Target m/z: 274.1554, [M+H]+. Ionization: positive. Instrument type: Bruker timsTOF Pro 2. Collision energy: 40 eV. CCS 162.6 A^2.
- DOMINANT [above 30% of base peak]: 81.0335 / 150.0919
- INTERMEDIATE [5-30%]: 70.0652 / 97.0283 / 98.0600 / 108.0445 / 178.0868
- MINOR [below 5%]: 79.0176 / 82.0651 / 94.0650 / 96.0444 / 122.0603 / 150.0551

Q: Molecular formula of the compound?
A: C15H19N3O2
Q: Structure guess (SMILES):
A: Cc1cc(C)n(Cc2ccc(C(=O)N3CCCC3)o2)n1
Q: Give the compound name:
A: 3,5-dimethyl-1-{[5-(pyrrolidine-1-carbonyl)furan-2-yl]methyl}-1H-pyrazole
